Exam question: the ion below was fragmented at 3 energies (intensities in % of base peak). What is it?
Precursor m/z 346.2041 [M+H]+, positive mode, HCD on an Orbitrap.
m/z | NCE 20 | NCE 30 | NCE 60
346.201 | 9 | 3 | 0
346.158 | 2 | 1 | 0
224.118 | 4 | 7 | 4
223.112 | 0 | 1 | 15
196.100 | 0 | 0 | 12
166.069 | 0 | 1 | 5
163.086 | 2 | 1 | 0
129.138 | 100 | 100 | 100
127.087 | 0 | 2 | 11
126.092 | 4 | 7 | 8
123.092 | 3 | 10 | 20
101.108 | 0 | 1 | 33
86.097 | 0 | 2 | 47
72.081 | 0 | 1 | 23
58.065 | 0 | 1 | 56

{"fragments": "129.138 C7H17N2+; 127.087 C6H11N2O+; 123.092 C7H11N2+; 101.108 C5H13N2+; 86.097 C5H12N+; 72.081 C4H10N+; 58.065 C3H8N+", "formula": "C18H24FN5O", "smiles": "CCN1CCCN(C(=O)Nc2cnn(-c3ccccc3F)c2C)CC1"}
